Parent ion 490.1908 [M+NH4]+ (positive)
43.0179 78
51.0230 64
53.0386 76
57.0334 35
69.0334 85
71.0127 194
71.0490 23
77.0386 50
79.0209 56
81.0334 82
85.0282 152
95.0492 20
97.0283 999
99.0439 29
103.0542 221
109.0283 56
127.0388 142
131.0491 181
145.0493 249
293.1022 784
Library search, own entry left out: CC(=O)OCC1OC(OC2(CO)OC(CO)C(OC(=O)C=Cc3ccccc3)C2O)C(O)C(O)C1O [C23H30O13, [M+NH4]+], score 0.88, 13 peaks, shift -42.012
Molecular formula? C21H28O12
Annotated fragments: 293.1022 C15H17O6+; 145.0493 C6H9O4+; 131.0491 C9H7O+; 127.0388 C6H7O3+; 103.0542 C8H7+; 97.0283 C5H5O2+; 85.0282 C4H5O2+; 71.0127 C3H3O2+
To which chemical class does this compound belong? Phenylpropanoids and polyketides > Cinnamic acids and derivatives > Cinnamic acid esters
Elucidated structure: O=C(C=Cc1ccccc1)OC1C(CO)OC(CO)(OC2OC(CO)C(O)C(O)C2O)C1O
Instrument: Orbitrap ID-X, MSn scans merged into one pseudo-MS2
CE: stepped or merged NCE 15/20/40/60
